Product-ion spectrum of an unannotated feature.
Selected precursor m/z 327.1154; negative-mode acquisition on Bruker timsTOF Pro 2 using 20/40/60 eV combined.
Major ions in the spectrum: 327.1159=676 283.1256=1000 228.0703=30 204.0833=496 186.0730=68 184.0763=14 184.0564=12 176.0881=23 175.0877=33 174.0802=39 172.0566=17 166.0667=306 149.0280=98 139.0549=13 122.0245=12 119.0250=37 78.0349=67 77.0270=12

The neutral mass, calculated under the [M-H]- assumption, is 327.1154 + 1.0073 = 328.1227 Da.
Formula: C18H17FN2O3, +1.1 ppm, RDBE 11 (one of 60 candidates at 10 ppm).
Working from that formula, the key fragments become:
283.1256 C17H16FN2O-, loss of carbon dioxide (CO2)
204.0833 C12H11FNO-, loss of C6H5NO2
186.0730 C12H9FN-, loss of C6H7NO3
174.0802 C10H10N2O-, loss of C8H6FO2
166.0667 C12H8N-, loss of C6H8FNO3
149.0280 C8H4FNO-, loss of C10H12NO2
78.0349 C5H4N-, loss of C13H12FNO3
The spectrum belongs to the C18H17FN2O3 compound O=C(O)c1ccnc(C(=O)N(Cc2ccc(F)cc2)CC2CC2)c1.
